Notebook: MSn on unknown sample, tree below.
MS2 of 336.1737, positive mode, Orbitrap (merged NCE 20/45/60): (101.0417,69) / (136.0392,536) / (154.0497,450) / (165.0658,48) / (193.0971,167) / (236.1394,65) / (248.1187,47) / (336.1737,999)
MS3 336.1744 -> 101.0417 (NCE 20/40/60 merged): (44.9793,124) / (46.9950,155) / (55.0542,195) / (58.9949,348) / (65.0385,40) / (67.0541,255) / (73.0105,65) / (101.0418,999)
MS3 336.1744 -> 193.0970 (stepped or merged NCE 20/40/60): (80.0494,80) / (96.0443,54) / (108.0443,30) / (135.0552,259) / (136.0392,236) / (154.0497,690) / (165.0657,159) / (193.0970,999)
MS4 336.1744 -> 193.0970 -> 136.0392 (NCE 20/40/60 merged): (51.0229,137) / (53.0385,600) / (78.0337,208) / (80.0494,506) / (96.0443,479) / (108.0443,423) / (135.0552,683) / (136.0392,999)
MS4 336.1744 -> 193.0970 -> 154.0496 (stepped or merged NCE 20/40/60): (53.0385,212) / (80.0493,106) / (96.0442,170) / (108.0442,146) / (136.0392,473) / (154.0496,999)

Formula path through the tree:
C17H26N3O2S+ -(C12H17N3O2)-> C5H9S+
C17H26N3O2S+ -(C7H13NS)-> C10H13N2O2+ -(C3H7N)-> C7H6NO2+
{"adduct": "[M+H]+", "formula": "C17H25N3O2S", "smiles": "Cn1cccc(C(=O)N2CCCN(C3CCSCC3)CC2)c1=O"}
